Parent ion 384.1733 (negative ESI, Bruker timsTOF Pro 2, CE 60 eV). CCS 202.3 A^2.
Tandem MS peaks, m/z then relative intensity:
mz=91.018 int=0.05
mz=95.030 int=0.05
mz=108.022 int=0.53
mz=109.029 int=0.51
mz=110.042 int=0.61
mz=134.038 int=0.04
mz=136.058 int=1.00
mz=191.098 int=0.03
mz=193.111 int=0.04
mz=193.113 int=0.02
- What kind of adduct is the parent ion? [M-H]-
- Elemental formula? C21H24FN3O3
- Structural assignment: c1(NC2CCN(C(=O)NCC3COc4ccccc4O3)CC2)ccc(F)cc1
